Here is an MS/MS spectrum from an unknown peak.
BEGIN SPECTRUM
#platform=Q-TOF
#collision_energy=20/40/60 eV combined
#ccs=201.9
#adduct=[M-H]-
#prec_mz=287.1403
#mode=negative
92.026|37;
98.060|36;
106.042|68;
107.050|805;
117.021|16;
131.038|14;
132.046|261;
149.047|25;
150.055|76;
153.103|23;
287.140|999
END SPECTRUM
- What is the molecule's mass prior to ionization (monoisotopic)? 288.1474
- What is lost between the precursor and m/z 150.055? C8H11NO
- Composition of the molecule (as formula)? C16H20N2O3
- Index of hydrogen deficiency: 8
- What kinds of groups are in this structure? amide, phenol, benzene ring
- SMILES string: CCc1noc(CC)c1CNC(=O)c1ccc(O)cc1C
- So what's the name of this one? N-[(3,5-diethyl-1,2-oxazol-4-yl)methyl]-4-hydroxy-2-methylbenzamide
